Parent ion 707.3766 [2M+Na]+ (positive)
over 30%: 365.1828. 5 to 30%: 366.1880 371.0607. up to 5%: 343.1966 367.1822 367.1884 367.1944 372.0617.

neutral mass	342.1943
formula	C20H26N2O3
instrument	Bruker timsTOF Pro 2
collision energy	20 eV
ccs	258.0
